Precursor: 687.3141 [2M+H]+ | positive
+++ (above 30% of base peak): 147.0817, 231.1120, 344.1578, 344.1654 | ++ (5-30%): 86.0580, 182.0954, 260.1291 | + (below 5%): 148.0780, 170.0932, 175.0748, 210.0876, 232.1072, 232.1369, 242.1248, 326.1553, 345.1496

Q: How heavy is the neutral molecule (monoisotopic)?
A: 343.1532
Q: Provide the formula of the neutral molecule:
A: C18H21N3O4
Q: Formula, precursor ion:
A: C36H43N6O8+
Q: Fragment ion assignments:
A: 260.1291 C15H18NO3+; 182.0954 C13H12N+; 175.0748 C11H11O2+; 170.0932 C7H12N3O2+; 147.0817 C10H11O+
Q: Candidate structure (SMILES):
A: Cc1nnc(C2COCCN2C(=O)COc2ccc3c(c2)CCC3)o1
Q: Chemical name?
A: 2-(2,3-dihydro-1H-inden-5-yloxy)-1-[3-(5-methyl-1,3,4-oxadiazol-2-yl)morpholin-4-yl]ethan-1-one
Q: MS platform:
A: Bruker timsTOF Pro 2
Q: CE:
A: 40 eV
Q: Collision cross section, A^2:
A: 253.7
